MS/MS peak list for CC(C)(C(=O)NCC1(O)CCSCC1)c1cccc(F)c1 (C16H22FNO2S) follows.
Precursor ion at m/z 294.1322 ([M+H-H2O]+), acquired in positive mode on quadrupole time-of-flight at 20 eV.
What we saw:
BIG PEAKS: [137.0765 [C9H10F+]	294.1331 [C16H21FNOS+]]
MID-SIZE PEAKS: [113.0421 [C6H9S+]	130.0683 [C6H12NS+]]
SMALL PEAKS: [109.0449 [C7H6F+]	182.0978 [C10H13FNO+]]
Collision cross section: 168.3
